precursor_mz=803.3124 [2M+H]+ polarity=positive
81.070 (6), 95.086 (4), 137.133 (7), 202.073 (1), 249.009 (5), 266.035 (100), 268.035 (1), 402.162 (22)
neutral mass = 401.1522
formula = C19H23N5O3S
precursor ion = C38H47N10O6S2+
fragments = 137.133 C10H17+, 95.086 C7H11+, 81.070 C6H9+
rdbe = 11
smiles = O=C(NC1CCCCC12CCCC2)c1ccc2c(c1)S(=O)(=O)Nc1ncnn1-2
instrument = Bruker timsTOF Pro 2
collision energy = 60 eV
ccs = 278.7
